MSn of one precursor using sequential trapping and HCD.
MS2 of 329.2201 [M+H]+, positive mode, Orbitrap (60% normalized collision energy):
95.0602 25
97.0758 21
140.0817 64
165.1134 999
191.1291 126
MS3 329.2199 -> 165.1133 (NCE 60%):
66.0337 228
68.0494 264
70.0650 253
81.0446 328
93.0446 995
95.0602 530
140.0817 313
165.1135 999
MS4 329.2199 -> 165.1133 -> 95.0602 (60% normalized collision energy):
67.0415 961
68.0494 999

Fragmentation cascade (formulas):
C16H25N8+ -(C8H12N4)-> C8H13N4+
Determine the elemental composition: C16H24N8. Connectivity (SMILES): CN(C)c1ccnc(N2CCN(c3nccc(N(C)C)n3)CC2)n1.
